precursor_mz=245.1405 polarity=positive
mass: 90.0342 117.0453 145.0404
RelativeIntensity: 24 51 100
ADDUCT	[M+H]+
NEUTRAL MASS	244.1324
FORMULA	C13H16N4O
FRAGMENTS	145.0404 C8H5N2O+; 117.0453 C7H5N2+
SMILES	CC1CNCCN1C(=O)c1cccc2cn[nH]c12
INSTRUMENT	Bruker timsTOF Pro 2
COLLISION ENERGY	40 eV
